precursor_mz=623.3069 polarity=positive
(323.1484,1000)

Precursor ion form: [2M+Na]+
Theoretical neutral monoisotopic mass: 300.1586
What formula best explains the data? C16H20N4O2
Interpreted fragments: 323.1484 C16H20N4NaO2+
Instrument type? Bruker timsTOF Pro 2
Energy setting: 40 eV
CCS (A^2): 240.7
